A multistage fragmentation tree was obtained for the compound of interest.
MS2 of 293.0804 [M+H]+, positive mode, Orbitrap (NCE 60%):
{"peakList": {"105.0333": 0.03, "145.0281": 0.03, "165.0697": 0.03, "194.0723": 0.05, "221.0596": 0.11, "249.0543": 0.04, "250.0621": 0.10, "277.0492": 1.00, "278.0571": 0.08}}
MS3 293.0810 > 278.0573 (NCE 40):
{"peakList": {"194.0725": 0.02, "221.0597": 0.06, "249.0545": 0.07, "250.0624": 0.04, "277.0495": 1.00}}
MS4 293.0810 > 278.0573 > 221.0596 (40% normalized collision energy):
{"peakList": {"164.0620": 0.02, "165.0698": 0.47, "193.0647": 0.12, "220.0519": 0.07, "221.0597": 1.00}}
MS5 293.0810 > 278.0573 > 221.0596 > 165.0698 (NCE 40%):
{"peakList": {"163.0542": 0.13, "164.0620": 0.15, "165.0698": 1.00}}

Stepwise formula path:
C18H13O4+ -(CH3)-> C17H10O4+
- Formula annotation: C18H12O4
- SMILES: c1cc2c(=O)c(OC)c(-c3ccccc3)oc2c2ccoc12
- Title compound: Karanjin
